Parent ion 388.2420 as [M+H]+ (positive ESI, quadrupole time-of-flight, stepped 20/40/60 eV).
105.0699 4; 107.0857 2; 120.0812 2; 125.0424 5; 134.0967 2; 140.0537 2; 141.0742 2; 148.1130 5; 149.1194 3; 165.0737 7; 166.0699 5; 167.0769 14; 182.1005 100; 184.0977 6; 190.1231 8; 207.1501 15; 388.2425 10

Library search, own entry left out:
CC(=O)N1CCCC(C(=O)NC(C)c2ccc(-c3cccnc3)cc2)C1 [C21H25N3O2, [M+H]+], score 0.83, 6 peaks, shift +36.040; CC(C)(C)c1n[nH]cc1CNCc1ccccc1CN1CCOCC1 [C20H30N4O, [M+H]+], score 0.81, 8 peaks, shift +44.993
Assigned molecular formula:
C22H33N3OS
Molecular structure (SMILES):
Cc1nc(C(C)(C)C)sc1C(C)NCc1ccccc1CN1CCC(O)C1
Annotated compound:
1-{[2-({[1-(2-tert-butyl-4-methyl-1,3-thiazol-5-yl)ethyl]amino}methyl)phenyl]methyl}pyrrolidin-3-ol
